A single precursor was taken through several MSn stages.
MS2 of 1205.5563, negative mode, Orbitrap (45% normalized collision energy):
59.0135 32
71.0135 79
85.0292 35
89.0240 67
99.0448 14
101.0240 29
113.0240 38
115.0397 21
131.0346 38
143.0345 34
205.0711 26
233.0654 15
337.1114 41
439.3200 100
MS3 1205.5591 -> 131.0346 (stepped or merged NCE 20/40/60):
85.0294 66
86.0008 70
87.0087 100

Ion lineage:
C57H89O27- -(C52H82O23)-> C5H7O4-
1. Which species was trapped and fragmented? [M-H]-
2. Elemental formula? C57H90O27
3. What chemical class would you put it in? Prenol lipids / Terpene glycosides
4. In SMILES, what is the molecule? CC1OC(OC2C(OC(=O)C34CCC(C)(C)CC3C3=CCC5C6(C)CC(O)C(OC7OC(CO)C(O)C(O)C7OC7OCC(O)C(O)C7O)C(C)(C(=O)O)C6CCC5(C)C3(C)CC4)OCC(O)C2O)C(O)C(O)C1OC1OCC(O)C(O)C1O
